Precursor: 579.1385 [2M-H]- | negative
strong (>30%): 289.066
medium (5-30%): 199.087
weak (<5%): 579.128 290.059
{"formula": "C14H14N2O3S", "precursor_ion": "C28H27N4O6S2-", "instrument": "Bruker timsTOF Pro 2", "collision_energy": "20 eV", "ccs": "244.6"}
